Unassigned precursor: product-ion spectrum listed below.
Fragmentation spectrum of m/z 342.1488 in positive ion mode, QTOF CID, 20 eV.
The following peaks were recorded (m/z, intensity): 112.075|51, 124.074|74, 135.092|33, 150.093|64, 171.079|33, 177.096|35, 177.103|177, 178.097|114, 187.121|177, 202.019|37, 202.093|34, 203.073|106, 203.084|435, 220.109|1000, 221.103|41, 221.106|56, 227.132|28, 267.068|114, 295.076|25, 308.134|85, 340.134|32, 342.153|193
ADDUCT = [M+H]+
PRECURSOR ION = C15H24N3O4S+
FORMULA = C15H23N3O4S
RDBE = 6
GROUPS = amide, aniline nitrogen, urea, benzene ring
SMILES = CC(Nc1ccc(CS(=O)(=O)C(C)(C)C)cc1)C(=O)NC(N)=O
